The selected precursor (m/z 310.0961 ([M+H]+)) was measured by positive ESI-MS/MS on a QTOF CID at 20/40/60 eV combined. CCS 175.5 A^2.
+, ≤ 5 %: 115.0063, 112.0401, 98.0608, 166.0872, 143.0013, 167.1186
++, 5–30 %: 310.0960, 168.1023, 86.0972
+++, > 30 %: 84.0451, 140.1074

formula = C14H16ClN3O3
smiles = CC(C)CN1CC(c2nc(-c3ccc(Cl)o3)no2)CC1=O
